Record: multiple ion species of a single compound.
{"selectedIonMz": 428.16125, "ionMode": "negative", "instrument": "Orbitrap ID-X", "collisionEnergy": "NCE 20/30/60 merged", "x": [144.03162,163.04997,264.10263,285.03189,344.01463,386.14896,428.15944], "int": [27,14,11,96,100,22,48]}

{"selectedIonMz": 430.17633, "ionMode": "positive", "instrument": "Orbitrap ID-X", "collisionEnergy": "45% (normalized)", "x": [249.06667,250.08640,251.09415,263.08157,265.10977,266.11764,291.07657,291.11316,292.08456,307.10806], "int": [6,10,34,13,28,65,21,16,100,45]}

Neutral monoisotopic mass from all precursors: 429.1685 from 428.16125 as [M-H]-, 429.1691 from 430.17633 as [M+H]+.
Question: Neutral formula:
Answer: C25H23N3O4
Question: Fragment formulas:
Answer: from the [M+H]+ precursor, 307.10806 C18H15N2O3+, 292.08456 C17H12N2O3+, 266.11764 C17H16NO2+, 265.10977 C17H15NO2+, 251.09415 C16H13NO2+
Question: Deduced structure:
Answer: c1(-c2ccc(OC)cc2OC)cc(C(=O)NN=C(C)c2ccc(C)o2)c2ccccc2n1
